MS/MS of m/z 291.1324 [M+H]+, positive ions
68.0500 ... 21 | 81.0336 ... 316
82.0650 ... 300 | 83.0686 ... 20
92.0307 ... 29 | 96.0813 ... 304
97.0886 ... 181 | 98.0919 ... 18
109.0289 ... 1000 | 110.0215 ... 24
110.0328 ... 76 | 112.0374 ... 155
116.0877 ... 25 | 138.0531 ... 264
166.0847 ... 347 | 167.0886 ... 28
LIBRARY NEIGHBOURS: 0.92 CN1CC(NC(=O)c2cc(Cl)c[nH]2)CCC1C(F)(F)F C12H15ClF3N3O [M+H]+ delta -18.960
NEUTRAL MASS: 290.1242
FORMULA: C13H17F3N2O2
RDBE: 5
SMILES: Cc1cc(C(=O)NC2CCC(C(F)(F)F)N(C)C2)co1
INSTRUMENT: Bruker timsTOF Pro 2
COLLISION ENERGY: 60 eV
CCS: 159.1
